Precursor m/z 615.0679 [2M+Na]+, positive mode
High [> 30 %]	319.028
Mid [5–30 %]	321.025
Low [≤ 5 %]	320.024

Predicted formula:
C13H13ClN2O2S
Which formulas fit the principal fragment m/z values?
319.028 C13H13ClN2NaO2S+
Which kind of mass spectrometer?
Bruker timsTOF Pro 2
Collision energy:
20 eV
